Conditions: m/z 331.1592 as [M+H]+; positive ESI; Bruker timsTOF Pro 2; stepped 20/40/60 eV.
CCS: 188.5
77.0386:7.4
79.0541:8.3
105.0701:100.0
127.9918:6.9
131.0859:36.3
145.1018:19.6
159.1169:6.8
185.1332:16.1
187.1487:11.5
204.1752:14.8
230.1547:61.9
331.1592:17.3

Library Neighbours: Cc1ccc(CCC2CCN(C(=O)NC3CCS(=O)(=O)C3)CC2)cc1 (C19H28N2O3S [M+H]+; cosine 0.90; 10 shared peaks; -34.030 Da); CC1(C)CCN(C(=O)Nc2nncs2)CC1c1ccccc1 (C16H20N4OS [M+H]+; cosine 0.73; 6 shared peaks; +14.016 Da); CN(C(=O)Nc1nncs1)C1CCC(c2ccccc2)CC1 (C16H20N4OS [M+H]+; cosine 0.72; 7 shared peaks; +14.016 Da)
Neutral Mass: 330.1514
Formula: C17H22N4OS
Fragments: 230.1547 C15H20NO+, 131.0859 C10H11+, 105.0701 C8H9+
Diagnostic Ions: 77.0386 = phenyl
Smiles: N(C(=O)N1CCC(CCc2ccc(C)cc2)CC1)c1nncs1
